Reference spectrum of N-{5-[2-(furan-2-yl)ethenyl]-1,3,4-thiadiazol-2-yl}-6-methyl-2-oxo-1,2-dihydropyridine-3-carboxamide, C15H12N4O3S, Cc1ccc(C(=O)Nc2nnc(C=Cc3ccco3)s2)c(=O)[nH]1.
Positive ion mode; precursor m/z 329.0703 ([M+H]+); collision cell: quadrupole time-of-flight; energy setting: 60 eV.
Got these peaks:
- major (over 30%): 80.050 108.045 136.040
- moderate (5 to 30%): 119.038 123.015 124.022 165.036 166.044
CCS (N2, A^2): 176.2
